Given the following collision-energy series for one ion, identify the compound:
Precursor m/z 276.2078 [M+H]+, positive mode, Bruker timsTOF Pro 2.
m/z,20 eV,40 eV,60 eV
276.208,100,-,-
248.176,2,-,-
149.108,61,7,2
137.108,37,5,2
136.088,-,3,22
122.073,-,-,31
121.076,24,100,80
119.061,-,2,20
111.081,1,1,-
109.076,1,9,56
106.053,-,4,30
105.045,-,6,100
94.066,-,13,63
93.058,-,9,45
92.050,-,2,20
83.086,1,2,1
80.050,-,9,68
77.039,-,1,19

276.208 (C16H26N3O+) rules the low-energy spectrum, and 105.045 (C6H5N2+) rules the high-energy one.
{"formula": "C16H25N3O", "name": "N-[(4-cyclobutyl-1-methyl-1H-pyrazol-5-yl)methyl]-2,4-dimethylpent-4-enamide", "smiles": "CC(=C)CC(C)C(=O)NCc1c(C2CCC2)cnn1C"}
